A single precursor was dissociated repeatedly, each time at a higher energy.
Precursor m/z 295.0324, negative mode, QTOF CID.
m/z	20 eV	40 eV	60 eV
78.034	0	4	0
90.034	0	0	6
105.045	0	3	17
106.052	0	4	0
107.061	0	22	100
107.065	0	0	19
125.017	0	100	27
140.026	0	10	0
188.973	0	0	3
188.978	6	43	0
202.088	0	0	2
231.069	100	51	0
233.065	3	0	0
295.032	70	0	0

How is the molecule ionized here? [M-H]-
Write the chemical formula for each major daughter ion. 188.978 C7H6ClO2S-; 125.017 C7H6Cl-; 107.061 C6H7N2-; 105.045 C6H5N2-
Empirical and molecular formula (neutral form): C13H13ClN2O2S
Best-matching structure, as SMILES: Cc1cc(S(=O)(=O)Nc2ncccc2C)ccc1Cl
